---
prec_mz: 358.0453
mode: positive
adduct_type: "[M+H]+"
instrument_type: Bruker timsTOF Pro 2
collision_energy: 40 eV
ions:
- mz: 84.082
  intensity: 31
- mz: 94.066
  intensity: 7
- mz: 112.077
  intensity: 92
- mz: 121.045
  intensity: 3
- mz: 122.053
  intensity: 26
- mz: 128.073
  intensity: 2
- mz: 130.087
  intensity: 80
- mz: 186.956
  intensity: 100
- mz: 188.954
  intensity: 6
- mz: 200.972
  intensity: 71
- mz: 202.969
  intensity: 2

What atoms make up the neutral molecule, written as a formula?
C15H17BrFNO3
Assigned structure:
O=C(O)C1CCN(C(=O)CCc2ccc(Br)cc2F)CC1
